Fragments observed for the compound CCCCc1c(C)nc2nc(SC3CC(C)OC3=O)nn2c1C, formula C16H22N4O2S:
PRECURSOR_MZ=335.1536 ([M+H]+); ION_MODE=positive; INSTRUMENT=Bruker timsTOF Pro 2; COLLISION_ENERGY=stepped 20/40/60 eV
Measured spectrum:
ProductMz	Height
161.083	176
190.134	103
205.145	162
236.110	141
237.117	261
263.133	176
289.148	130
335.154	999
